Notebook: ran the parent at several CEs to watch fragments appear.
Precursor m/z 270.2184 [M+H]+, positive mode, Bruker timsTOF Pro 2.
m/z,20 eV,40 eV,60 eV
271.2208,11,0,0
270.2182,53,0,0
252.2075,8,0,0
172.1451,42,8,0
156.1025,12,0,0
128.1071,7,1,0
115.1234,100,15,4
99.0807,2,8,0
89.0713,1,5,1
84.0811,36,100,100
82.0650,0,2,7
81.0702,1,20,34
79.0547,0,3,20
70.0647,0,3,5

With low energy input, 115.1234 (C6H15N2+) is the prominent product ion; with high energy input, 84.0811 (C5H10N+) is.
Note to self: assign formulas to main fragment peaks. 172.1451 C8H18N3O+, 156.1025 C8H14NO2+, 115.1234 C6H15N2+, 84.0811 C5H10N+, 81.0702 C6H9+, 79.0547 C6H7+. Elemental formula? C14H27N3O2. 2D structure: CNC1CCN(C(=O)CNC(=O)CCC(C)C)CC1. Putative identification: 4-methyl-N-{2-[4-(methylamino)piperidin-1-yl]-2-oxoethyl}pentanamide.
